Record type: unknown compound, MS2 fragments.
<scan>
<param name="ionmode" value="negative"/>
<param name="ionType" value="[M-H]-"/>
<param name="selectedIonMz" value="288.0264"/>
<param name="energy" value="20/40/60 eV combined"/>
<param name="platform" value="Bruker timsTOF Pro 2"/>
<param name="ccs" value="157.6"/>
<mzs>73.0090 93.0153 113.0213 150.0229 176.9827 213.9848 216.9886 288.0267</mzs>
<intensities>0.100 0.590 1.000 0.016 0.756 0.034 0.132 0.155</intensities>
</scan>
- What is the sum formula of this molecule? C10H9F2N3O3S
- Suggested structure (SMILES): CCc1nc(NS(=O)(=O)c2cc(F)ccc2F)no1
- Compound: N-(5-ethyl-1,2,4-oxadiazol-3-yl)-2,5-difluorobenzene-1-sulfonamide
